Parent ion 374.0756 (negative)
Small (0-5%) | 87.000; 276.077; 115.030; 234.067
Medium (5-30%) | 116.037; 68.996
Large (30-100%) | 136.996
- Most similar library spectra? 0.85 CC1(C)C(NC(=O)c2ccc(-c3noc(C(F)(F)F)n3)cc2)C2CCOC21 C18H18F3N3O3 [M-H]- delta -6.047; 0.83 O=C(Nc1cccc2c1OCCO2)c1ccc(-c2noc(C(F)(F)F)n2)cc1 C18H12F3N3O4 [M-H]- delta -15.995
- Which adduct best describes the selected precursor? [M-H]-
- Empirical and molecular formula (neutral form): C18H12F3N3O3
- Give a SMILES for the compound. O=C(Nc1ccc2c(c1)CCO2)c1ccc(-c2noc(C(F)(F)F)n2)cc1
- Instrument: Bruker timsTOF Pro 2
- CE: 60 eV
- Collision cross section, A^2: 202.7
